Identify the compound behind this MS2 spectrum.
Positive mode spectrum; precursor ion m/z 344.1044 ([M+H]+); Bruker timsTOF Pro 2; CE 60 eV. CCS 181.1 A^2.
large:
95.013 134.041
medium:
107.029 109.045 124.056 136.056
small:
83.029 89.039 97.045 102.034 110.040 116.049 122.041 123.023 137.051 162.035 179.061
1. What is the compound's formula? C17H14FN3O4
2. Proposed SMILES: c1ccc(-c2cc(NC(=O)C(C)NC(=O)c3ccoc3)on2)c(F)c1
